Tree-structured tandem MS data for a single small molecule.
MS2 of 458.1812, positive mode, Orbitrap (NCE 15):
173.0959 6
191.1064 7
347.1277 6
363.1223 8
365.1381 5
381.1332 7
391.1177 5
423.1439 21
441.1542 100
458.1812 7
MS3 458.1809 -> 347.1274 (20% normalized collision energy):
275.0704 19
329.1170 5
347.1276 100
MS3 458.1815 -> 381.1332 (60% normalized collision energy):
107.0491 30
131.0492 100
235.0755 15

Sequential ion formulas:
C24H28NO8+ -(C2H9NO4)-> C22H19O4+
C24H28NO8+ -(C2H7NO2)-> C22H21O6+
Q: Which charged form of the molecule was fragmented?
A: [M+NH4]+
Q: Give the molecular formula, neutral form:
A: C24H24O8
Q: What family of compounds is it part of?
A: Fatty Acyls / Fatty acid esters
Q: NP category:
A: Shikimates and Phenylpropanoids / Lignans
Q: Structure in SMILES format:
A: COC(=O)C1(Cc2ccc(O)c(CC3OC3(C)C)c2)OC(=O)C(O)=C1c1ccc(O)cc1
Q: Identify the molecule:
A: Butyrolactone III
